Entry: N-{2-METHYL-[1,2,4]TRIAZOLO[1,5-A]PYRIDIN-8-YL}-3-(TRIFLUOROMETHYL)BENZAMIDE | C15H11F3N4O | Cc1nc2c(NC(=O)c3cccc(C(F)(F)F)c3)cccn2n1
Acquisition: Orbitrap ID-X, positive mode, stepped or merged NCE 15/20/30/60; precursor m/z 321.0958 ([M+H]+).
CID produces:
Large (>30%): 321.0956 | Medium (5-30%): 145.0257 173.0208 262.0584 303.0853 | Small (<5%): 81.0445 82.0284 105.0444 132.0553 173.0319 234.0900 263.0678
